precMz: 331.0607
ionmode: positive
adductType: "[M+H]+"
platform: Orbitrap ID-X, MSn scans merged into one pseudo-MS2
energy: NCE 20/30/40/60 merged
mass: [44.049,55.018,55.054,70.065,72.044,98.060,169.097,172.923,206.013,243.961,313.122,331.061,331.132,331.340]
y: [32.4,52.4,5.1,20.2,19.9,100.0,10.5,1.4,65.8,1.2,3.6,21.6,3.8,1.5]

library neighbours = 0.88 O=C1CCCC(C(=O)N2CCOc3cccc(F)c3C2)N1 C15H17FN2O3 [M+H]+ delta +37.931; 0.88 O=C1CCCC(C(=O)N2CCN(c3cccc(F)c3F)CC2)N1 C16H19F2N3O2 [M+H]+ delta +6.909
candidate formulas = C11H4F2N10O (-1.0 ppm), C14H16Cl2N2O3 (-1.1 ppm), C12H20ClFO3S2 (+2.4 ppm), C9H13ClF2N4O5 (-2.5 ppm); 50 CHNOPSFCl formulas within 5 ppm
formula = C14H16Cl2N2O3
precursor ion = C14H17Cl2N2O3+
smiles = O=C1CCCC(C(=O)NCCOc2cccc(Cl)c2Cl)N1
